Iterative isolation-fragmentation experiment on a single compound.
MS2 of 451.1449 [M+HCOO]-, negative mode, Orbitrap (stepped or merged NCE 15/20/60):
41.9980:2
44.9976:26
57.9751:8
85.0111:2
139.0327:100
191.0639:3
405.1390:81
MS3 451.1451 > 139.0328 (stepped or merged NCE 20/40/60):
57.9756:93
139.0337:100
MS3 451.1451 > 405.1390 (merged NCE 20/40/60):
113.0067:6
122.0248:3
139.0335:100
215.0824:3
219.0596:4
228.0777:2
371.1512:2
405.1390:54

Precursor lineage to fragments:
C23H23N4O4S- -(C17H16N2O4)-> C6H7N2S-
C23H23N4O4S- -(CH2O2)-> C22H21N4O2S-
formula	C22H22N4O2S
smiles	Cc1cc(C)nc(SCc2ccc(C(=O)NCCc3c[nH]c4ccccc34)o2)n1
